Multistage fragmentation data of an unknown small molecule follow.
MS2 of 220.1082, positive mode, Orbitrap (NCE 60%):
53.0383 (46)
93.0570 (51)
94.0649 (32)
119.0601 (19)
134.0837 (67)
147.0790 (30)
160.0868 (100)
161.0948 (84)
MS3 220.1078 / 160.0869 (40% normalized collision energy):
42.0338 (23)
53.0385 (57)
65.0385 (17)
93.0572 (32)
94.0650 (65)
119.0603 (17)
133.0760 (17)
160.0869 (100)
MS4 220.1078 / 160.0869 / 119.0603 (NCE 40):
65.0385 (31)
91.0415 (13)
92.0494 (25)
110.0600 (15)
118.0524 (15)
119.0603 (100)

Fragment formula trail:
C11H14N3O2+, minus C2H4O2 gives C9H10N3+, minus C2H3N gives C7H7N2+
1. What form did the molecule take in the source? [M+H]+
2. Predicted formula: C11H13N3O2
3. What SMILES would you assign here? Cc1nc2ccnn2c(C)c1CCC(=O)O
4. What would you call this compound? 3-{5,7-dimethylpyrazolo[1,5-a]pyrimidin-6-yl}propanoic acid
